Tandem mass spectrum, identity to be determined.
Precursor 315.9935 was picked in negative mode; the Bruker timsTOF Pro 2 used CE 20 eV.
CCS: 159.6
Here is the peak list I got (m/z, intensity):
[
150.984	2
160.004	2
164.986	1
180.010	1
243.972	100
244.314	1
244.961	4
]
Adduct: [M-H]-
Formula: C9H10F3NO4S2
Smiles: CN(CCC(=O)O)S(=O)(=O)c1ccc(C(F)(F)F)s1
